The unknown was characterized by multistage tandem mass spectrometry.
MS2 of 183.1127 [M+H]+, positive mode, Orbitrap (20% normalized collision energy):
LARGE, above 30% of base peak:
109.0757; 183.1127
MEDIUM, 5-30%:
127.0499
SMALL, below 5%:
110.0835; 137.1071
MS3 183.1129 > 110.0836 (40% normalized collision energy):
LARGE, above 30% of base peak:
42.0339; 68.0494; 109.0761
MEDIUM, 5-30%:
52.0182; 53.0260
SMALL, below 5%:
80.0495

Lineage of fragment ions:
C9H15N2O2+ -(C3H5O2)-> C6H10N2+
1. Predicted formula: C9H14N2O2
2. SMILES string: Cc1n[nH]c(C)c1CC(C)C(=O)O
3. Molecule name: 3-(3,5-dimethyl-1H-pyrazol-4-yl)-2-methylpropanoic acid
